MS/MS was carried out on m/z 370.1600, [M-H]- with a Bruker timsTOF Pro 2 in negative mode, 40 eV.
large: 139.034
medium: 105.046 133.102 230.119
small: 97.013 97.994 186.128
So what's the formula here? C20H25N3O2S. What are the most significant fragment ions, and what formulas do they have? 230.119 C14H16NO2-, 139.034 C6H7N2S-, 133.102 C10H13-. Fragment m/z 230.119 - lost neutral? C6H8N2S. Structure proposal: CC(NC(=O)c1ccc(C(C)(C)C)cc1)C(=O)Nc1nc(C2CC2)cs1.
